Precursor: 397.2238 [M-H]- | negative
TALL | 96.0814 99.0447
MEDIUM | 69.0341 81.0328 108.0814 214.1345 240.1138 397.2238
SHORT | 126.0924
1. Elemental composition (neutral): C22H30N4O3
2. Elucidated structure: CC(C)c1ccc(Cn2nccc2NC(=O)N2CCOC3(CCCOC3)C2)cc1
3. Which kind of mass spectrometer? Orbitrap ID-X
4. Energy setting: 45% (normalized)
